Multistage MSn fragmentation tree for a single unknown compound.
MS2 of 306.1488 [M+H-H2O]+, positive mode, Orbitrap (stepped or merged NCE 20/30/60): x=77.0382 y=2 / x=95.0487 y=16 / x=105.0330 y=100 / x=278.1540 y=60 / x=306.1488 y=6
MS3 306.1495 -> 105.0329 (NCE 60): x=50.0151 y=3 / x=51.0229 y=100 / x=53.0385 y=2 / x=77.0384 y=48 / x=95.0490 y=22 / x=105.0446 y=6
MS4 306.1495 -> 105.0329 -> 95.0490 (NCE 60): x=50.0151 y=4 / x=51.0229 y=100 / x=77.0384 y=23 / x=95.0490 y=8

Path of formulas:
C20H20NO2+ -(C13H15NO)-> C7H5O+
FORMULA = C20H21NO3
SMILES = O=C(OC1(C(=O)Nc2ccccc2)CCCCC1)c1ccccc1
